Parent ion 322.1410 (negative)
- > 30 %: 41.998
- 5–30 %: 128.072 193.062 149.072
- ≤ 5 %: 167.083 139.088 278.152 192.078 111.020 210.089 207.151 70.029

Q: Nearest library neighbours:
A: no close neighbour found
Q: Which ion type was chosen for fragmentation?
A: [M-H]-
Q: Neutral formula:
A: C15H21N3O5
Q: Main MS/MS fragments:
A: 193.062 C9H9N2O3-, 167.083 C8H11N2O2-, 149.072 C8H9N2O-, 139.088 C7H11N2O-, 128.072 C6H10NO2-, 41.998 CNO-
Q: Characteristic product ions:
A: 41.998 = cyanate
Q: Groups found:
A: carboxylic acid; amide; imide; urea; pyrrolidine
Q: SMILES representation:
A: C1N(C(=O)C2CCC3(CC2)NC(=O)NC3=O)CCC1(C)C(=O)O
Q: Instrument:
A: Orbitrap ID-X
Q: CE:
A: NCE 60%
